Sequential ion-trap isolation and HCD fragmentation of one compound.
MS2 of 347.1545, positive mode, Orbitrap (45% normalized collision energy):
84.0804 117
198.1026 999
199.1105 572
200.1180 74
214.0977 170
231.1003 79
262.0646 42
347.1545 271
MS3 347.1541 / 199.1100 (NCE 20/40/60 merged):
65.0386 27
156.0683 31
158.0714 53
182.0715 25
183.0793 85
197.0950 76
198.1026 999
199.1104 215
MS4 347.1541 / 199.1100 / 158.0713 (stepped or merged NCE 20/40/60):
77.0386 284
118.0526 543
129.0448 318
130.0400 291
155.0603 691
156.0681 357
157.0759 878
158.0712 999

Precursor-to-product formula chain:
C17H23N4O2S+, minus C5H10NO2S gives C12H13N3+, minus C3H5 gives C9H8N3+
{"adduct": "[M+H]+", "formula": "C17H22N4O2S", "smiles": "Cc1cc(C)nc(Nc2ccc(S(=O)(=O)N3CCCCC3)cc2)n1"}
